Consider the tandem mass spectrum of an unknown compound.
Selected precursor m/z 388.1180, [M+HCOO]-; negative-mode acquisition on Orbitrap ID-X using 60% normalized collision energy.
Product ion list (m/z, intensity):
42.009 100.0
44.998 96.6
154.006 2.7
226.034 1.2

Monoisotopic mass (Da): 343.1200
What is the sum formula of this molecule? C17H18ClN5O
Annotated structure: CCn1nnnc1NCc1cc(Cl)ccc1OCc1ccccc1
